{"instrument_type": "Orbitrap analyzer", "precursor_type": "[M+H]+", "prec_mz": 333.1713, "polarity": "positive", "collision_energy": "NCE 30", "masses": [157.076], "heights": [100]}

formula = C20H20N4O
fragments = 157.076 C10H9N2+
smiles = c1(-n2ccc(CNc3ccc4c(c3)CCCC(=O)N4)n2)ccccc1
